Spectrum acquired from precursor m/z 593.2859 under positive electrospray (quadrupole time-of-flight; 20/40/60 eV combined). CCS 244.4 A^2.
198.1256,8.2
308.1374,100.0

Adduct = [2M+Na]+
Formula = C16H19N3O2
Rdbe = 9
Smiles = O=C(Nc1ccon1)N1CCCC1Cc1ccc(C)cc1
